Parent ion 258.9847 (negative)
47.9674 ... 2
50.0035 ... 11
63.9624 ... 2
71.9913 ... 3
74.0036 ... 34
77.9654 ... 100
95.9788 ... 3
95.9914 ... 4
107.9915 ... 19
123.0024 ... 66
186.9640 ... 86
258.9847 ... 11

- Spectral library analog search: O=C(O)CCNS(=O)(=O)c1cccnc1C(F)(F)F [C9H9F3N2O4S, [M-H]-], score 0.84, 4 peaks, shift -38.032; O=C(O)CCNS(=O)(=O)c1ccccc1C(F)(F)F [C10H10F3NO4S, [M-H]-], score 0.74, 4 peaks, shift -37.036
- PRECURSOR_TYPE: [M-H]-
- Predicted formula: C8H8N2O4S2
- Detected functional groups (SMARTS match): carboxylic acid, nitrile, sulfonamide, thiophene
- Identity: 3-[(2-Cyanothiophen-3-yl)sulfonylamino]propanoic acid
- SMILES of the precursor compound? N#Cc1sccc1S(=O)(=O)NCCC(=O)O
- Instrument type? Orbitrap ID-X, MSn scans merged into one pseudo-MS2
- Which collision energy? merged NCE 20/30/40/60
